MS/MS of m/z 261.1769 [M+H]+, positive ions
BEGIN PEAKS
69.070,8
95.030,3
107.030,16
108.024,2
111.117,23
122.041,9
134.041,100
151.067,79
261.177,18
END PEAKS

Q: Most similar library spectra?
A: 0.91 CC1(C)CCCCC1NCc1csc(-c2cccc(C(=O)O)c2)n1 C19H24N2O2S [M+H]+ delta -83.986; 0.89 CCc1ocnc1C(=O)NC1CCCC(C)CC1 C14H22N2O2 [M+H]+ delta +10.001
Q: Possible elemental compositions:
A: C16H21FN2 (+2.9 ppm), C15H26ClF (-4.2 ppm), C6H19F3N8 (+4.4 ppm), C8H20N8O2 (-5.0 ppm), C11H24N4OS (+9.8 ppm); 6 CHNOPSFCl formulas within 10 ppm
Q: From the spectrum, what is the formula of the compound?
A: C16H21FN2
Q: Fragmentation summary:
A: 151.067 C8H8FN2+; 134.041 C8H5FN+; 111.117 C8H15+
Q: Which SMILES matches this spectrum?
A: C1CCCCCC(NCc2cc(C#N)ccc2F)C1
Q: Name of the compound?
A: 3-[(cyclooctylamino)methyl]-4-fluorobenzonitrile
Q: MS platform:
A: Bruker timsTOF Pro 2
Q: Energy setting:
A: 20/40/60 eV combined
Q: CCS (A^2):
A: 168.2
